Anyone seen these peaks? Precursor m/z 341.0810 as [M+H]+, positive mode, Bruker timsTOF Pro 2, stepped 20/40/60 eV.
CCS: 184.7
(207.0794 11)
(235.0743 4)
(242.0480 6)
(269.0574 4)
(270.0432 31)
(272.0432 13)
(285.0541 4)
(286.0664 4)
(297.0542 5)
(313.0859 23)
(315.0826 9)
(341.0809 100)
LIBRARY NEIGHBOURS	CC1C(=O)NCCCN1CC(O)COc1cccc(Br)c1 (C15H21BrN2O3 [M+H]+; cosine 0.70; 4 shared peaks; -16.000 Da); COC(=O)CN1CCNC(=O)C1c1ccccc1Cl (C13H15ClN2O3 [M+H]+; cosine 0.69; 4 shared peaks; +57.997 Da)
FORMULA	C17H13ClN4O2
NEUTRAL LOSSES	CO (carbon monoxide) to 313.0859
SMILES	CC1Oc2ccc(Nc3ncnc4cc(Cl)ccc34)cc2NC1=O
